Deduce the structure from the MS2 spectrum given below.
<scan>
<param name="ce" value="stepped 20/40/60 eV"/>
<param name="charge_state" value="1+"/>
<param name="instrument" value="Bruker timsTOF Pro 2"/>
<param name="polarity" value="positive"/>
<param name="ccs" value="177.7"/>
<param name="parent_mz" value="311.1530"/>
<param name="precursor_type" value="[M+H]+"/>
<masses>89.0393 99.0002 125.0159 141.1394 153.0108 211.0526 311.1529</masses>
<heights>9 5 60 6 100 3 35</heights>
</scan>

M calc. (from [M+H]+): 311.1530 - 1.0073 = 310.1457 Da
Formula: C16H23ClN2O2, +3.0 ppm, RDBE 6 (one of 30 candidates at 10 ppm).
Can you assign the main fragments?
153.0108 C8H6ClO+, loss of C8H18N2O
141.1394 C8H17N2+, loss of C8H7ClO2
125.0159 C7H6Cl+, loss of C9H18N2O2; chlorobenzyl
89.0393 C7H5+, loss of C9H19ClN2O2
Here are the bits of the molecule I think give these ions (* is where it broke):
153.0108 *C(=O)c1ccc(Cl)cc1C
141.1394 *C(C)CN1CCN(*)C(C)C1
125.0159 *c1ccc(Cl)cc1C
89.0393 *c1ccc(*)c(C)c1
Thus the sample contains 1-[4-(4-chloro-2-methylbenzoyl)-3-methylpiperazin-1-yl]propan-2-ol (C16H23ClN2O2), drawn as Cc1cc(Cl)ccc1C(=O)N1CCN(CC(C)O)CC1C.
